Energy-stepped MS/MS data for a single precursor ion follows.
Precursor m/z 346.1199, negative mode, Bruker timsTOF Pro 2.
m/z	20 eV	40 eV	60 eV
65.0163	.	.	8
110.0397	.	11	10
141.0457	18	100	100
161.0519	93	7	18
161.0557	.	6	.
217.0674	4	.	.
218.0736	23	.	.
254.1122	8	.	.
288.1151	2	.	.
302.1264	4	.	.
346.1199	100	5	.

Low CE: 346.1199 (C17H17FN3O4-) most intense. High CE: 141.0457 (C9H5N2-) most intense.
1. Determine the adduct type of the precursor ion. [M-H]-
2. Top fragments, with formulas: 218.0736 C11H9FN3O-, 161.0519 C9H6FN2-, 141.0457 C9H5N2-
3. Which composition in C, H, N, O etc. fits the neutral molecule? C17H18FN3O4
4. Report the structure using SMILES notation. O=C(O)CN(C(=O)c1ccn(-c2ccccc2F)n1)C1CCOCC1
5. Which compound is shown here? 2-{1-[1-(2-fluorophenyl)-1H-pyrazol-3-yl]-N-(oxan-4-yl)formamido}acetic acid
